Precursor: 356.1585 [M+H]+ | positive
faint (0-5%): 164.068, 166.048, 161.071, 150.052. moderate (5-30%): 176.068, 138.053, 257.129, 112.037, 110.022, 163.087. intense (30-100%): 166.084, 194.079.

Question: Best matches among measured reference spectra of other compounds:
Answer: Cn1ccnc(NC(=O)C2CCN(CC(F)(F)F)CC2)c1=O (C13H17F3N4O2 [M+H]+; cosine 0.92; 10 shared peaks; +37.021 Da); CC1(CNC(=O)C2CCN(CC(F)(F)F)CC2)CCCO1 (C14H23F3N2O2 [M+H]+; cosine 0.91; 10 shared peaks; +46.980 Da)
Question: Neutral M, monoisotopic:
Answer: 355.1508
Question: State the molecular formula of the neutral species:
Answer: C17H20F3N3O2
Question: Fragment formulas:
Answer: 194.079 C8H11F3NO+, 176.068 C8H9F3N+, 166.084 C7H11F3N+
Question: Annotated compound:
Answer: N-(2-oxo-1,2,3,4-tetrahydroquinolin-7-yl)-1-(2,2,2-trifluoroethyl)piperidine-4-carboxamide
Question: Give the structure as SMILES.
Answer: O=C1CCc2ccc(NC(=O)C3CCN(CC(F)(F)F)CC3)cc2N1
Question: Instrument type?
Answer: Bruker timsTOF Pro 2
Question: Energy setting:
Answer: 40 eV
Question: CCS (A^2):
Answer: 187.5
